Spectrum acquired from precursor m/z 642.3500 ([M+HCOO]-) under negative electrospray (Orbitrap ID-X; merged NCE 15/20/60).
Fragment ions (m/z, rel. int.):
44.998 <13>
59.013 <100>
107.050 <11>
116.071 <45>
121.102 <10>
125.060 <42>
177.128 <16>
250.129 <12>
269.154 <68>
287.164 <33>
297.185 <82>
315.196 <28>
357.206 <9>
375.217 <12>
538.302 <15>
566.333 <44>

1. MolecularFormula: C31H51NO10
2. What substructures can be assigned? lactone, ketone, aldehyde, alcohol, tertiary amine
3. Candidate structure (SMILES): O=C1C=CC(C)=CC(CO)C(CC)OC(=O)CC(O)C(C)C(OC2OC(C)C(O)C(N(C)C)C2O)C(CC=O)CC1C
4. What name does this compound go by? Mycaminosyltylonolide
